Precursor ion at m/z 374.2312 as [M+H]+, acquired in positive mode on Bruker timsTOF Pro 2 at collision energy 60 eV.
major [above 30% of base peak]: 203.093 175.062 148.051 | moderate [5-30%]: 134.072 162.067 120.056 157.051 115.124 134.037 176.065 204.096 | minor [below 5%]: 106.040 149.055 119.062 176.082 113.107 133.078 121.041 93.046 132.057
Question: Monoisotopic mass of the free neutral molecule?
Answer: 373.2226
Question: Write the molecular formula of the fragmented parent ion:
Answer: C18H28N7O2+
Question: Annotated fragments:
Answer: 203.093 C10H11N4O+, 175.062 C8H7N4O+, 162.067 C8H8N3O+, 157.051 C8H5N4+, 148.051 C7H6N3O+, 134.072 C7H8N3+, 120.056 C6H6N3+, 115.124 C6H15N2+
Question: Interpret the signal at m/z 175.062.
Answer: C8H7N4O+
Question: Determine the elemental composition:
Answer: C18H27N7O2
Question: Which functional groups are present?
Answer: amide; tertiary amine; piperazine; pyrazole
Question: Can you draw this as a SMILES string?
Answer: C1CN(CC)CCN1C(=O)CNC(=O)c1cn(C)nc1-c1cnn(CC)c1
